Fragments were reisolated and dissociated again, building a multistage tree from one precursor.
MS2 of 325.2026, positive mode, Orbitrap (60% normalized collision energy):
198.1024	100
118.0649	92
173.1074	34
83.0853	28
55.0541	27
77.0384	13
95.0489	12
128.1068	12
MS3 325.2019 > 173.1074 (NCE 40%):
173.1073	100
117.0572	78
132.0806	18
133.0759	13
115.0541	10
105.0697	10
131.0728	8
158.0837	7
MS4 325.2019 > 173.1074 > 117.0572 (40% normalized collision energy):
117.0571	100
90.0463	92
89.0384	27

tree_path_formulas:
C19H25N4O+ -(C8H12N2O)-> C11H13N2+
Adduct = [M+H]+
Formula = C19H24N4O
Smiles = Cc1nn(-c2ccccc2)c(C)c1C=NNC(=O)C1CCCCC1
